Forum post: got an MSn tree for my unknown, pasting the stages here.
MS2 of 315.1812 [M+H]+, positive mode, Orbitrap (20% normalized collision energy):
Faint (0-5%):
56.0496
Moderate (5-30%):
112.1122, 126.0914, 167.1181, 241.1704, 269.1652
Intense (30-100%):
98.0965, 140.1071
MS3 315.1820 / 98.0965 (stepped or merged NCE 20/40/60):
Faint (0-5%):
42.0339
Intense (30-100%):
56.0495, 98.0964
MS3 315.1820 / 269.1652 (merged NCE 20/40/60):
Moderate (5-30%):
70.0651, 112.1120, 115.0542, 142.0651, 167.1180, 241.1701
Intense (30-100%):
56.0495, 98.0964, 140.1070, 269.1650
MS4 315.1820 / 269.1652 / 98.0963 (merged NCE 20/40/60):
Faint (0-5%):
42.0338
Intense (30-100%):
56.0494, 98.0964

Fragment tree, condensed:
C17H23N4O2+, minus C11H11N3O2 gives C6H12N+
C17H23N4O2+, minus H2N2O gives C17H21N2O+, minus C11H9NO gives C6H12N+
Formula	C17H22N4O2
Smiles	CC1CCN(C(=O)Cn2cc(C(O)c3ccccc3)nn2)CC1
